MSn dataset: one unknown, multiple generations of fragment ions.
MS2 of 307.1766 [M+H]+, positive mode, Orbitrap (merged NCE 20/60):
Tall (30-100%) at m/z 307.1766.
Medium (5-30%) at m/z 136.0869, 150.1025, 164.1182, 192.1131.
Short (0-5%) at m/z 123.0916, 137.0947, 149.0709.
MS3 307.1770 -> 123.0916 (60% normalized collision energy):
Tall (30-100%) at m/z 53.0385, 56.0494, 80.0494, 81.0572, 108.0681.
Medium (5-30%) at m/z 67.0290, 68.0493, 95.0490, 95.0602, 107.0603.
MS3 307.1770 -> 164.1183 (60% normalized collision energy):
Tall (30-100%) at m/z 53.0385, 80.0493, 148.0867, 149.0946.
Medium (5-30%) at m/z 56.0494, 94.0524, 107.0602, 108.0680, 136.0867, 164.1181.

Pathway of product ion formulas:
C15H23N4O3+ -(C8H12N2O3)-> C7H11N2+
C15H23N4O3+ -(C6H9NO3)-> C9H14N3+
{"formula": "C15H22N4O3", "smiles": "CCc1cc(N2CCOC(C(=O)N3CCOCC3)C2)ncn1"}
